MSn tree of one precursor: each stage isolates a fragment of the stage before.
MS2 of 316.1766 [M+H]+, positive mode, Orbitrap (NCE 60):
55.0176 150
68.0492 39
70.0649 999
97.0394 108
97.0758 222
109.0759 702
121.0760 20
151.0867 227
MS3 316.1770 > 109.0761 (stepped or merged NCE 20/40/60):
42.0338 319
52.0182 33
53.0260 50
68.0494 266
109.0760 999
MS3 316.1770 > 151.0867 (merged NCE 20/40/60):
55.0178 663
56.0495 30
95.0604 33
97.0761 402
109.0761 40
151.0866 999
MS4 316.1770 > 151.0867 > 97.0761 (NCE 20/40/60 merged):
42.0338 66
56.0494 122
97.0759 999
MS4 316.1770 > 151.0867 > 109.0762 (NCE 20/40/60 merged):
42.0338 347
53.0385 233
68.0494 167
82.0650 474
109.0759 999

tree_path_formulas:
C16H22N5O2+ -(C10H13N3O2)-> C6H9N2+
C16H22N5O2+ -(C8H11N3O)-> C8H11N2O+ -(C3H2O)-> C5H9N2+
C16H22N5O2+ -(C8H11N3O)-> C8H11N2O+ -(C2H2O)-> C6H9N2+
- Write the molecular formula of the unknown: C16H21N5O2
- Elucidated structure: Cc1n[nH]c(C)c1CCC(=O)N1CCC(Oc2cccnn2)C1
